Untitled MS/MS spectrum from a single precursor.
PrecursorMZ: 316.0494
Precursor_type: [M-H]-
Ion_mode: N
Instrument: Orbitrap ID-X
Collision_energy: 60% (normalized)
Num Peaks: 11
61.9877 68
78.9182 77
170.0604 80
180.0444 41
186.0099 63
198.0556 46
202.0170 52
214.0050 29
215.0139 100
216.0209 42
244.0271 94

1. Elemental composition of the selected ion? C15H11ClN3O3-
2. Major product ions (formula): 216.0209 C13H2N3O-
3. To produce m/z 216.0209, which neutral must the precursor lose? C2H9ClO2
4. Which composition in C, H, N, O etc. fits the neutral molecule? C15H12ClN3O3
5. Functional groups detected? ester; benzene ring; pyrazole; pyrimidine; aryl chloride
6. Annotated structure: CCOC(=O)c1cnc2cc(-c3ccccc3Cl)[nH]n2c1=O
